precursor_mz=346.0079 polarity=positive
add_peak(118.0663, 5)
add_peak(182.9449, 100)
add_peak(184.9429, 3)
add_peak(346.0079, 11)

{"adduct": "[M+H]+", "formula": "C16H12BrNO3", "fragments": "182.9449 C7H4BrO+; 118.0663 C8H8N+", "smiles": "O=C(O)C1CN(C(=O)c2ccccc2Br)c2ccccc21", "instrument": "Bruker timsTOF Pro 2", "collision_energy": "20 eV", "ccs": "163.8"}
